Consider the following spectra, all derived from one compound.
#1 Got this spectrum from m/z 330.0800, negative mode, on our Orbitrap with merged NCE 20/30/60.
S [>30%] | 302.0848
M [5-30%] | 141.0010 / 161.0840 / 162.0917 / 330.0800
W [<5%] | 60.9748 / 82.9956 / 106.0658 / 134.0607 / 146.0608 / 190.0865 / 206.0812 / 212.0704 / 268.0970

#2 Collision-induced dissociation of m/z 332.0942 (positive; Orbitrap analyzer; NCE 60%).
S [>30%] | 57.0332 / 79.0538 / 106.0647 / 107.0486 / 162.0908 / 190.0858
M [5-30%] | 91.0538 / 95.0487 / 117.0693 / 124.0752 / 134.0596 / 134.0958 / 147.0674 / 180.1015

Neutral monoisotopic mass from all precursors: 331.0873 from 330.0800 as [M-H]-, 331.0869 from 332.0942 as [M+H]+.
1. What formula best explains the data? C17H17NO4S
2. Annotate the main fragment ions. from the [M-H]- precursor, 302.0848 C16H16NO3S-, 162.0917 C10H12NO-, 161.0840 C10H11NO-, 141.0010 C6H5O2S-, 82.9956 C4H3S-
3. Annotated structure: CCC(=O)Nc1cc(C(=O)OCC(=O)c2cccs2)ccc1C
